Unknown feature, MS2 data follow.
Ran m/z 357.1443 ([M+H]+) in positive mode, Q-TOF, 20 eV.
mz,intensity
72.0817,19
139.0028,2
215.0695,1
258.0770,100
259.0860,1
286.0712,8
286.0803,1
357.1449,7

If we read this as [M+H]+, the neutral should be 357.1443 - 1.0073 = 356.1370 Da.
Taking C19H20N2O5 from the 82 candidates at 10 ppm (-0.6 ppm error, RDBE 11).
Explained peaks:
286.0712 C15H12NO5+, loss of pyrrolidine (C4H9N)
258.0770 C14H12NO4+, loss of C5H9NO
72.0817 C4H10N+, loss of C15H11NO5
Structure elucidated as O=C(O)c1coc(C(=O)NC(Cc2ccccc2)C(=O)N2CCCC2)c1; its formula is C19H20N2O5.
